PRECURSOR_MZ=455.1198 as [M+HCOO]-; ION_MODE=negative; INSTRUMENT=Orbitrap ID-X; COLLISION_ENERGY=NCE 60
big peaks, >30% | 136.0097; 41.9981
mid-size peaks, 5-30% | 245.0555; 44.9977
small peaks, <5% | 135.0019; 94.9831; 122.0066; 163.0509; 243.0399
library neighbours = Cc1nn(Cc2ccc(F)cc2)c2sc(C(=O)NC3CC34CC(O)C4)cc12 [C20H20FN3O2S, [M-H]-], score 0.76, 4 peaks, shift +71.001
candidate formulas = C22H25Cl2FO2 (+0.1 ppm), C21H19FN4O2S (+0.8 ppm), C10H28Cl2N8OS2 (+2.8 ppm), C14H16F2N10OS (+4.5 ppm); 105 CHNOPSFCl formulas within 5 ppm
formula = C21H19FN4O2S
groups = amide, benzene ring, pyridine, thiophene, pyrazole, aryl fluoride
smiles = Cc1nn(Cc2ccc(F)cc2)c2sc(C(=O)NCCc3ccc(=O)[nH]c3)cc12
